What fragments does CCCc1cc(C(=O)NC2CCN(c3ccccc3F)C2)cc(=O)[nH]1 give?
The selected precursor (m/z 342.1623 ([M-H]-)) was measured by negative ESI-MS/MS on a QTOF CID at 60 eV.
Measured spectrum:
94.031 210
107.038 776
108.046 999
108.082 522
116.050 43
120.045 294
134.061 122
136.078 498
CCS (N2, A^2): 198.5
